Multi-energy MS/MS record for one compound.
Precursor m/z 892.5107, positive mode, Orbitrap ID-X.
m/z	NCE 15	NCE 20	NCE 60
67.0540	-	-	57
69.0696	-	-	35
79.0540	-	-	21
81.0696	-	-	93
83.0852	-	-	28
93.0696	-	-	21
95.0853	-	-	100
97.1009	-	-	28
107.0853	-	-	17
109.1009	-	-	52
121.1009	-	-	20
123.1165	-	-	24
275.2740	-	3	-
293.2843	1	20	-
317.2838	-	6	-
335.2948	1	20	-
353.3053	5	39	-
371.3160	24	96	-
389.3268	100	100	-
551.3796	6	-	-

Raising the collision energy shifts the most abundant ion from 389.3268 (C22H45O5+) to 95.0853 (C7H11+).
What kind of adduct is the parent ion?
[M+NH4]+
Composition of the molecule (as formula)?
C40H74O20
Based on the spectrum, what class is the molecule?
Fatty acyl glycosides
Suggested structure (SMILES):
CC(CCCCCC(CCCCCCCCCCCC(CC(=O)O)OC1OC(CO)C(O)C(O)C1O)OC1OC(CO)C(O)C(O)C1O)OC1OC(CO)C(O)C(O)C1O
